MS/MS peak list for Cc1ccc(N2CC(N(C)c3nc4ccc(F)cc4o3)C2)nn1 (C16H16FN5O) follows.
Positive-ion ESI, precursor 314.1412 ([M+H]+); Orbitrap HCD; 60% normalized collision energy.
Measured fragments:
(148.0865, 1000) (C8H10N3+), (93.0443, 95) (C5H5N2+), (121.0756, 86) (C7H9N2+), (107.0600, 84) (C6H7N2+), (80.0491, 72), (147.0788, 56) (C8H9N3+), (94.0647, 39), (95.0600, 36) (C5H7N2+), (133.0630, 33) (C7H7N3+), (119.0600, 30) (C7H7N2+)
(68.0492, 27) (C4H6N+), (66.0335, 26) (C4H4N+), (132.0679, 25), (205.0771, 25) (C11H10FN2O+), (108.0679, 24), (120.0552, 24) (C6H6N3+), (120.0678, 23), (134.0709, 23) (C7H8N3+), (56.0492, 21) (C3H6N+), (53.0383, 21) (C4H5+)
